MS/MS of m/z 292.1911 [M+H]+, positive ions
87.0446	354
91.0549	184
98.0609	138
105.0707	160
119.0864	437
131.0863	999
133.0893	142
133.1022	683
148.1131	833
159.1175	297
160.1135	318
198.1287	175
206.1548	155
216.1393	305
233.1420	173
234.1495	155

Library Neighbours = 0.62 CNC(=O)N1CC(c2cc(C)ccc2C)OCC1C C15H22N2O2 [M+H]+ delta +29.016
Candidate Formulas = C10H25N7OS (-1.1 ppm), C17H25NO3 (+1.3 ppm), C11H26N5O2P (+4.8 ppm), C10H22FN7O2 (+6.6 ppm), C15H22FN5 (-7.2 ppm); 9 CHNOPSFCl formulas within 10 ppm
Formula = C17H25NO3
Fragments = 216.1393 C14H18NO+, 160.1135 C11H14N+, 159.1175 C12H15+, 148.1131 C10H14N+, 133.1022 C10H13+, 131.0863 C10H11+, 119.0864 C9H11+, 87.0446 C4H7O2+
Diagnostic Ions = 91.0549 = benzyl/tropylium
Smiles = Cc1ccc(C)c(C2CN(CCCC(=O)O)C(C)CO2)c1
Instrument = Bruker timsTOF Pro 2
Collision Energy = 40 eV
Ccs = 172.5
